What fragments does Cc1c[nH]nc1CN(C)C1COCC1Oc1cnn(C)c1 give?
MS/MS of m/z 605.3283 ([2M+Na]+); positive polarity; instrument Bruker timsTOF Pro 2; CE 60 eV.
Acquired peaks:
117.046 49 <C7H5N2+>, 146.067 265, 147.078 469, 194.130 87 <C10H16N3O+>, 216.111 90 <C10H15N3NaO+>, 314.158 999 <C14H21N5NaO2+>
